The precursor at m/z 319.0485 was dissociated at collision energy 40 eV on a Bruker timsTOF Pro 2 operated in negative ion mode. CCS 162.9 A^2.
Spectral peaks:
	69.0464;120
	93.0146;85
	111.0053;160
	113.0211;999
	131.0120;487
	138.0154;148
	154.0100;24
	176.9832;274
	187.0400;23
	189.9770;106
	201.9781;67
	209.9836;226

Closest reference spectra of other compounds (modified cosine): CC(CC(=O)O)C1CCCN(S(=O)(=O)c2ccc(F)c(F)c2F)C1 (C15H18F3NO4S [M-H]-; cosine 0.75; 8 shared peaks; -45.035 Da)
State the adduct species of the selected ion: [M-H]-
Formula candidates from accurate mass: C11H11F3N4O2S (+0.9 ppm), C9H18Cl2N2O6 (+5.0 ppm), C14H13F4O2P (-9.9 ppm); 87 CHNOPSFCl formulas within 10 ppm
Assigned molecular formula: C11H11F3N4O2S
2D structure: CCn1cnnc1CNS(=O)(=O)c1ccc(F)c(F)c1F
